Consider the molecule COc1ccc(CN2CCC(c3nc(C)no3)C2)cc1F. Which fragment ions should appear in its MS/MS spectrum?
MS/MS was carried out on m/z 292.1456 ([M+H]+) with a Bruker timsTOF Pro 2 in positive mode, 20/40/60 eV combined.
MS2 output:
mz_array: [77.0395, 96.0375, 105.0340, 109.0453, 139.0562]
intensity_array: [6.9, 4.9, 4.4, 2.1, 100.0]
Collision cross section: 168.5
